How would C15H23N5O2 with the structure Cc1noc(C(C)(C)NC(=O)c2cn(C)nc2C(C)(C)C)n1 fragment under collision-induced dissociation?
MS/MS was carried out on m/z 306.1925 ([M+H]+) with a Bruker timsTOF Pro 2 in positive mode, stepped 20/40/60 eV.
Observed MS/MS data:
82.029:0.21 = C4H4NO+,109.040:0.28 = C5H5N2O+,149.071:0.03 = C8H9N2O+,165.103:0.25 = C9H13N2O+,166.102:0.05,222.161:0.35 = C12H20N3O+,306.194:1.00 = C15H24N5O2+
Collision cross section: 182.4
